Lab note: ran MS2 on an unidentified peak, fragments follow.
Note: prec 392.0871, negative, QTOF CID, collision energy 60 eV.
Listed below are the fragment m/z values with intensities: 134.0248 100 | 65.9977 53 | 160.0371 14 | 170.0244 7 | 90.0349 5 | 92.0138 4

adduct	[M-H]-
neutral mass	393.0936
precursor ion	C18H13F3N3O4-
fragments	170.0244 C10H4NO2-, 134.0248 C7H4NO2-, 90.0349 C6H4N-, 65.9977 C3NO-
formula	C18H14F3N3O4
rdbe	12
groups	amide; benzene ring; furan; trifluoromethyl
smiles	CN(CC(=O)Nc1ccccc1C(F)(F)F)C(=O)c1cc(-c2ccco2)on1
name	2-{1-[5-(furan-2-yl)-1,2-oxazol-3-yl]-N-methylformamido}-N-[2-(trifluoromethyl)phenyl]acetamide
